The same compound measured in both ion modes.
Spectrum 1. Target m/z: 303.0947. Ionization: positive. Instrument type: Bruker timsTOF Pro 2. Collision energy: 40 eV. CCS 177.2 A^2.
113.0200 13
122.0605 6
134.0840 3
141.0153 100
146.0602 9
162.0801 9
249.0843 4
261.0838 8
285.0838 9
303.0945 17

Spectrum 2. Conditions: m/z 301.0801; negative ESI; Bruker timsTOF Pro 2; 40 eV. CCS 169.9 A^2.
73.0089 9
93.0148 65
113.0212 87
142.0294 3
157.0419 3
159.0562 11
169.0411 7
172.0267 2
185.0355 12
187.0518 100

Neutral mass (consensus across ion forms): 302.0874 from 303.0947 as [M+H]+, 302.0874 from 301.0801 as [M-H]-
- Formula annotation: C16H12F2N2O2
- Write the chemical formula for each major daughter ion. from the [M-H]- precursor, 187.0518 C10H7N2O2-; 159.0562 C9H7N2O-; 113.0212 C6H3F2-; 93.0148 C6H2F-; 73.0089 C6H-
- Resolved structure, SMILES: O=C1CCc2cc(NC(=O)c3cc(F)cc(F)c3)ccc2N1
